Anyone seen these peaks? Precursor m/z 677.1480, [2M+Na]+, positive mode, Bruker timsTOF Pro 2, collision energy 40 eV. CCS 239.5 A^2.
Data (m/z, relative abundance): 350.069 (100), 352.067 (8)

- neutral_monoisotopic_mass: 327.0790
- From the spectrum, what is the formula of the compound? C15H13N5O2S
